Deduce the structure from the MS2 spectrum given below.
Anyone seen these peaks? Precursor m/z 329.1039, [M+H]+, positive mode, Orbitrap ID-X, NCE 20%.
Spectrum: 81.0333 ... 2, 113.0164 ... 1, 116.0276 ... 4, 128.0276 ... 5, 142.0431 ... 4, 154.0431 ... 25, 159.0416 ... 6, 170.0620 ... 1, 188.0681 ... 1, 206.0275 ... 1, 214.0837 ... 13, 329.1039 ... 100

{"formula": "C14H15F3N4S", "name": "1-(5-methyl-1,3,4-thiadiazol-2-yl)-N-{[3-(trifluoromethyl)phenyl]methyl}azetidin-3-amine", "smiles": "Cc1nnc(N2CC(NCc3cccc(C(F)(F)F)c3)C2)s1"}
